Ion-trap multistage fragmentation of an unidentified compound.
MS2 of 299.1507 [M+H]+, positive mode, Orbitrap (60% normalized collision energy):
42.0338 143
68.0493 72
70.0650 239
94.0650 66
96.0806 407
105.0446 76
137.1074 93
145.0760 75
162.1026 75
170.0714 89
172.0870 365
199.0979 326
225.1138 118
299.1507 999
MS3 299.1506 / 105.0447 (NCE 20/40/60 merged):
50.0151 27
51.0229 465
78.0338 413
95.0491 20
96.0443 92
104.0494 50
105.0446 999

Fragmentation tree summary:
C16H19N4O2+, minus C10H14N2O2 gives C6H5N2+
- Molecular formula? C16H18N4O2
- Structure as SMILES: Cc1cc(N2CC3COCC(C2)O3)nc(-c2cccnc2)n1
